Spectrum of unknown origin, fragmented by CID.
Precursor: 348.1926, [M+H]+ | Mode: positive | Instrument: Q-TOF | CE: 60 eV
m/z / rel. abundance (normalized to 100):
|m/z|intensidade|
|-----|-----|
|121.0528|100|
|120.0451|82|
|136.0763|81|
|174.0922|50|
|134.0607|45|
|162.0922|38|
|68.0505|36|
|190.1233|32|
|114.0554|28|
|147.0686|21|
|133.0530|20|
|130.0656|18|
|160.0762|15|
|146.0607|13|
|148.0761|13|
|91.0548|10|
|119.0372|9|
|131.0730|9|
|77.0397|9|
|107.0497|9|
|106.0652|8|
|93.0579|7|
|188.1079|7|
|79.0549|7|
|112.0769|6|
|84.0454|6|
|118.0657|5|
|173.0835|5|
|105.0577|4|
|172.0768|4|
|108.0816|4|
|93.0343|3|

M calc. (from [M+H]+): 348.1926 - 1.0073 = 347.1853 Da
Formula: C18H25N3O4, +2.4 ppm, RDBE 8 (one of 34 candidates at 10 ppm).
Breaking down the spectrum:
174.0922 C11H12NO+, loss of C7H14N2O3
162.0922 C10H12NO+, loss of C8H14N2O3
136.0763 C8H10NO+, loss of C10H16N2O3
134.0607 C8H8NO+, loss of C10H18N2O3
121.0528 C7H7NO+, loss of C11H19N2O3
120.0451 C7H6NO+, loss of C11H20N2O3
68.0505 C4H6N+, loss of C14H20N2O4
Substructure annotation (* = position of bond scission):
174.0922 *Oc1ccccc1N1CCC(*)CC1
121.0528 *N(*)c1ccccc1OC
120.0451 *N(*)c1ccccc1OC
68.0505 *C1CCC(*)N1
The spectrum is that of (2S,5R)-5-{[1-(2-methoxyphenyl)piperidin-4-yl]carbamoyl}pyrrolidine-2-carboxylic acid, C18H25N3O4, SMILES C1CN(c2ccccc2OC)CCC1NC(=O)C1CCC(C(=O)O)N1.
